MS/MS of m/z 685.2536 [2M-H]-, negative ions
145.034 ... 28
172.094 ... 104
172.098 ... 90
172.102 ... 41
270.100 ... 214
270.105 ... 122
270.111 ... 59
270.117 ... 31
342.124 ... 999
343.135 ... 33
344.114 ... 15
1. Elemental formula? C15H22ClN3O4
2. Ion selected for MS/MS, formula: C30H43Cl2N6O8-
3. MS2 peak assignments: 172.098 C8H14NO3-
4. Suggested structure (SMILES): Cc1nn(CC(=O)N(CCC(=O)O)CC2CCCO2)c(C)c1Cl
5. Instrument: Bruker timsTOF Pro 2
6. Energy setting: stepped 20/40/60 eV
7. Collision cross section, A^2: 260.4
